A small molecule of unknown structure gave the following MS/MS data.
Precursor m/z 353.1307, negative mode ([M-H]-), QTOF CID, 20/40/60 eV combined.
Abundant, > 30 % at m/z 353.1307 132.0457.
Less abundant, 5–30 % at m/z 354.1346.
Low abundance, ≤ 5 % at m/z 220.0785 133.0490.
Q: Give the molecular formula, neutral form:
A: C20H19FN2O3
Q: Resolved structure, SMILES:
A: Cc1ccc2oc(C(=O)NC3(c4cccc(F)c4)CCOCC3)cc2n1
Q: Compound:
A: N-[4-(3-fluorophenyl)oxan-4-yl]-5-methylfuro[3,2-b]pyridine-2-carboxamide
